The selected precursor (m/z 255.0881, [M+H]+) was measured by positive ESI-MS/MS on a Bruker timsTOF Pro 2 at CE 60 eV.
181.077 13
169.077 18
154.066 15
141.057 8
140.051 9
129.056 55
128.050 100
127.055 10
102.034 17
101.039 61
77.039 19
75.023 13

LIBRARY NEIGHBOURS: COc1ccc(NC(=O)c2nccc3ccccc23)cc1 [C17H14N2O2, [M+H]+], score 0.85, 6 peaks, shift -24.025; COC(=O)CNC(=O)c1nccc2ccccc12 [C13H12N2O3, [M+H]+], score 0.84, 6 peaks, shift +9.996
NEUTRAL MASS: 254.0804
FORMULA: C13H10N4O2
FRAGMENTS: 129.056 C9H7N+; 128.050 C9H6N+; 77.039 C6H5+
DIAGNOSTIC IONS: 77.039 = phenyl
RDBE: 11
SMILES: Cc1c(C(=O)O)nnn1-c1cccc2cccnc12
NAME: 5-methyl-1-(quinolin-8-yl)-1H-1,2,3-triazole-4-carboxylic acid
